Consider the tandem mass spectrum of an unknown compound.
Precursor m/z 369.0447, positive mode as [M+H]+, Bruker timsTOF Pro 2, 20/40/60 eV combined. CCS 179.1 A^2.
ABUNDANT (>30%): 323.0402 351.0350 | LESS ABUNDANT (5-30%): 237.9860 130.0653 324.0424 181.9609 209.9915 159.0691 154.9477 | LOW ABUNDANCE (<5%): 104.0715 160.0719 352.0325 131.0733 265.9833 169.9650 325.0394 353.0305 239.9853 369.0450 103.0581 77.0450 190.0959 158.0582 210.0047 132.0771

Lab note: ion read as [M+H]+, so M = 369.0447 - 1.0073 = 368.0374 Da.
Allowing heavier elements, C15H17BrN2O4 fits at +0.7 ppm (RDBE 8).
Candidate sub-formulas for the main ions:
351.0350 C15H16BrN2O3+, loss of water (H2O)
323.0402 C14H16BrN2O2+, loss of formic acid (or H2O + CO) (CH2O2)
237.9860 C10H9BrNO+, loss of C5H9NO3
209.9915 C9H9BrN+, loss of C6H9NO4
181.9609 C7H5BrN+, loss of C8H13NO4
159.0691 C10H9NO+, loss of C5H9BrNO3
131.0733 C9H9N+, loss of C6H9BrNO4
130.0653 C9H8N+, loss of C6H10BrNO4
104.0715 C4H10NO2+, loss of C11H8BrNO2
Here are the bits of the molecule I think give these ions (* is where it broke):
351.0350 *C(=O)C(C)N(C)C(=O)C1CCN(c2cccc(Br)c2)C1=O
323.0402 *C(C)N(C)C(=O)C1CCN(c2cccc(Br)c2)C1=O
237.9860 *C1CCN(c2cccc(Br)c2)C1=O
181.9609 *CN(*)c1cccc(Br)c1
The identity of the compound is C(=O)(O)C(C)N(C)C(=O)C1CCN(c2cccc(Br)c2)C1=O, formula C15H17BrN2O4.
